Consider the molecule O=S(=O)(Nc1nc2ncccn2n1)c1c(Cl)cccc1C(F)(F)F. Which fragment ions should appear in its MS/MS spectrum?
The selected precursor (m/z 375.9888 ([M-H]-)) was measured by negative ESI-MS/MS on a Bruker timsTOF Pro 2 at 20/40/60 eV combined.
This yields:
# Minor, <5%
92.0250, 119.0367, 133.0401
# Moderate, 5-30%
105.0329, 276.0517, 340.0126
# Major, >30%
312.0273, 375.9890
CCS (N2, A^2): 170.8
